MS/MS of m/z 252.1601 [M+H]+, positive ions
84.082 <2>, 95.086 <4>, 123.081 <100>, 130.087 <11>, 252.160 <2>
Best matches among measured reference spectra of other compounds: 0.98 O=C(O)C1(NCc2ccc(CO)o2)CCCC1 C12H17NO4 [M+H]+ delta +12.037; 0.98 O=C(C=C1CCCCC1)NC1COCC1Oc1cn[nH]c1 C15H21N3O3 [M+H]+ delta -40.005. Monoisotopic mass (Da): 251.1521. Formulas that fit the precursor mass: C7H21N7OS (0.0 ppm), C11H22FNO4 (-1.8 ppm), C14H21NO3 (+2.7 ppm), C12H18FN5 (-7.2 ppm); 8 CHNOPSFCl formulas within 10 ppm. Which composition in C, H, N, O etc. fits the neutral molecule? C14H21NO3. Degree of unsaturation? 5. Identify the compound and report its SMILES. O=C(O)C1CCCCN1C(=O)C=C1CCCCC1. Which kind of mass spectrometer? Bruker timsTOF Pro 2. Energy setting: 20 eV. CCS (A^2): 158.8.
